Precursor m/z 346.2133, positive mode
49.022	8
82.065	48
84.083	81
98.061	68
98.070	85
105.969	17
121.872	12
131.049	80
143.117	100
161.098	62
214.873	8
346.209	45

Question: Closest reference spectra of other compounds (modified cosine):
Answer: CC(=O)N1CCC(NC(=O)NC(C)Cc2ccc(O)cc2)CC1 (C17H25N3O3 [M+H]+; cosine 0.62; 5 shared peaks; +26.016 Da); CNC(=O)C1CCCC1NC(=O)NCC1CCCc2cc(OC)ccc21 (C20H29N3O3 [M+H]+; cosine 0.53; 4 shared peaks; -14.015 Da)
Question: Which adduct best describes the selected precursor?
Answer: [M+H]+
Question: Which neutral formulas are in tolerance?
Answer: C19H27N3O3 (+2.3 ppm), C16H31ClF3NO (+4.0 ppm), C17H26F3N3O (+9.3 ppm); 26 CHNOPSFCl formulas within 10 ppm
Question: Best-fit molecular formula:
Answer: C19H27N3O3
Question: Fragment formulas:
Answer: 161.098 C11H13O+, 131.049 C9H7O+, 98.061 C5H8NO+, 84.083 C5H10N+, 82.065 C5H8N+
Question: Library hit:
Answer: 4-acetamido-N-[(1r,3r)-3-(3-methoxyphenyl)cyclobutyl]piperidine-1-carboxamide
Question: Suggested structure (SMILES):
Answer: COc1cccc(C2CC(NC(=O)N3CCC(NC(C)=O)CC3)C2)c1
Question: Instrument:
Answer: Bruker timsTOF Pro 2
Question: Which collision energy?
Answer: 20/40/60 eV combined
Question: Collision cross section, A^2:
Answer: 271.3
